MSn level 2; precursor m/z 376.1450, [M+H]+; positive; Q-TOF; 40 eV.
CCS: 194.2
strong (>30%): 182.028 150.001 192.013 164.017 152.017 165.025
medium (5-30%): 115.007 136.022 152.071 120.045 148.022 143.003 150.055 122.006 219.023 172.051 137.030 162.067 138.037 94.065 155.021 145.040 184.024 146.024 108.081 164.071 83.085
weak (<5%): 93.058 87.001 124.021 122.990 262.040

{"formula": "C17H21N5O3S", "smiles": "COC(=O)c1cccc(NC(=O)CSc2nnnn2C2CCCCC2)c1"}
